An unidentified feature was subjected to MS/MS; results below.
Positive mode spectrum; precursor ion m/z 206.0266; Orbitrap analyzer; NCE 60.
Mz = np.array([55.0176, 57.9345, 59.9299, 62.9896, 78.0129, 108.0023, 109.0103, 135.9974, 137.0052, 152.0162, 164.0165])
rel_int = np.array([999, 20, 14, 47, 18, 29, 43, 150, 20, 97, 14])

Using [M+H-H2O]+, the arithmetic 206.0266 + 17.0033 gives 223.0299 Da for M.
5 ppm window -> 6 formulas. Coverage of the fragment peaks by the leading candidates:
C10H9NO3S -1.9 ppm, 98%
C7H7F2NO5 +3.0 ppm, 69%
C5H9F4NO2S +3.9 ppm, 73%
No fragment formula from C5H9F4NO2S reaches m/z 152.0162, yet C10H9NO3S explains it as C7H6NOS+.
With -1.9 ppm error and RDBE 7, C10H9NO3S fits the fragments better than the alternatives.
Main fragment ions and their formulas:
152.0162 C7H6NOS+, loss of C3H2O
55.0176 C3H3O+, loss of C7H5NOS
For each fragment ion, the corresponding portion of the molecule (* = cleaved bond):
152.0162 *n1sc2ccccc2c1=O
55.0176 *CCC(*)=O
Compound: O=C(O)CCn1sc2ccccc2c1=O; Formula: C10H9NO3S
